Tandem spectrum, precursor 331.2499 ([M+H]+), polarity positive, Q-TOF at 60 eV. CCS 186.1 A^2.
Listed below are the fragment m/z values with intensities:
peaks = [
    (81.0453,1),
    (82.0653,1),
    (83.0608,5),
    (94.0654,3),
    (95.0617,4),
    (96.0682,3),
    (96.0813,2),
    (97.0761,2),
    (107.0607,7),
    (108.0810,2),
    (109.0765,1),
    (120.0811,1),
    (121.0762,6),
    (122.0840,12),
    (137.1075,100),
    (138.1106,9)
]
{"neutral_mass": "330.2420", "formula": "C19H30N4O", "groups": "urea, imidazole", "smiles": "Cn1ccnc1C1N(C(=O)NCC(C)(C)C2=CCCC2)CC1(C)C"}
